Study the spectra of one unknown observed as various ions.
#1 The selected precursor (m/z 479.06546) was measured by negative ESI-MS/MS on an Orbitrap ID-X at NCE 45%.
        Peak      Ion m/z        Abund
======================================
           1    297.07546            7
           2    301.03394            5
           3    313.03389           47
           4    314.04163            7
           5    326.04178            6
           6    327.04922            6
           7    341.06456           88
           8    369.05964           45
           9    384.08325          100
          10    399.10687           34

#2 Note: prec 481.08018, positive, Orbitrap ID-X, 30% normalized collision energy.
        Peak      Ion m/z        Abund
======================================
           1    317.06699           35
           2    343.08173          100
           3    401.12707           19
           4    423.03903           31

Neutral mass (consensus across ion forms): 480.0727 from 479.06546 as [M-H]-; 480.0729 from 481.08018 as [M+H]+
What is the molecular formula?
C21H20O11S
Key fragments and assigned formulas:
from the [M-H]- precursor, 399.10687 C21H19O8-; 384.08325 C20H16O8-; 369.05964 C19H13O8-; 341.06456 C18H13O7-
Chemical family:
Organoheterocyclic compounds > Benzopyrans > 1-benzopyrans
Proposed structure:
COc1c2c(c(O)c3c(=O)c4c(OC)c(OS(=O)(=O)O)ccc4oc13)C1CCCC(C)(O2)O1
